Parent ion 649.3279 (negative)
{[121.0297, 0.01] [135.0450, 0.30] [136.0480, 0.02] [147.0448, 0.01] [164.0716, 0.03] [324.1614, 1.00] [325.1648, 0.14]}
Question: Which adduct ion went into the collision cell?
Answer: [2M-H]-
Question: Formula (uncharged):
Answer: C20H23NO3
Question: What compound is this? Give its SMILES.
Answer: CCCC(C(=O)N1CCOc2ccc(O)cc2C1)c1ccccc1
Question: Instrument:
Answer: Bruker timsTOF Pro 2
Question: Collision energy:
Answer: stepped 20/40/60 eV
Question: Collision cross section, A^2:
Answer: 253.5
